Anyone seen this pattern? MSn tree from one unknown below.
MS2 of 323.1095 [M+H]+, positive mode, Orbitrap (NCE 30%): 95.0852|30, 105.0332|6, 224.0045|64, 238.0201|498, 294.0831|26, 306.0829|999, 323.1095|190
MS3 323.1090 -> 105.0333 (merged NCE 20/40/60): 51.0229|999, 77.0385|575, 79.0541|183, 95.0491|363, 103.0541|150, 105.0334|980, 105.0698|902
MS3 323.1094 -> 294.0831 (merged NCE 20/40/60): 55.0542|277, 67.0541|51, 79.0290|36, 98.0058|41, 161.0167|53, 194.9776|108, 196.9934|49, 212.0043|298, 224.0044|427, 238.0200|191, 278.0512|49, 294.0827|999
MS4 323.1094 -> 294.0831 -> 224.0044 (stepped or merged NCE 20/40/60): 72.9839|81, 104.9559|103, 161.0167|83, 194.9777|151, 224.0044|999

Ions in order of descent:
C15H20ClN4S+ -(CH3N)-> C14H17ClN3S+ -(C5H10)-> C9H7ClN3S+
{"formula": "C15H19ClN4S", "smiles": "c1cc(-c2ccc(N3CCCC(C(C)N)C3)nn2)sc1Cl", "name": "1-{1-[6-(5-chlorothiophen-2-yl)pyridazin-3-yl]piperidin-3-yl}ethan-1-amine"}
